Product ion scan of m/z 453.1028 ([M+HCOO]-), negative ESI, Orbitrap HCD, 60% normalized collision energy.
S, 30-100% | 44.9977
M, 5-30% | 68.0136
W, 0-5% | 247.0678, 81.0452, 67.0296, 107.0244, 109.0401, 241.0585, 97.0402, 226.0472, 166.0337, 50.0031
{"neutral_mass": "408.1045", "formula": "C18H15F3N4O4", "fragments": "81.0452 C4H5N2-; 68.0136 C3H2NO-; 44.9977 CHO2-", "groups": "ketone; aniline nitrogen; carbamate; benzene ring; aryl fluoride", "smiles": "O=C1C=CN(c2c(F)cc(N3CC(CNc4ccon4)OC3=O)c(F)c2F)CC1", "name": "Contezolid"}
